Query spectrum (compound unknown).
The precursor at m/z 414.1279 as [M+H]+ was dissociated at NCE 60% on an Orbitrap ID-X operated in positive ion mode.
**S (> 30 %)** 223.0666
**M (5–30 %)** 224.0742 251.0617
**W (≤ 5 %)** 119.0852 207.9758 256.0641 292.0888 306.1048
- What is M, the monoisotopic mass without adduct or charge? 413.1209
- Fragment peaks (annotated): 306.1048 C18H13FN3O+; 256.0641 C14H9FN2O2+; 251.0617 C15H8FN2O+; 223.0666 C14H8FN2+
- Product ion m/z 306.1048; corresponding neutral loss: C3H8O2S
- From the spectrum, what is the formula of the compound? C21H20FN3O3S
- IHD? 13
- Suggested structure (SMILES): C(CC(NC(=O)c1cc(-c2ccccn2)nc2cc(F)ccc12)C(=O)OC)SC
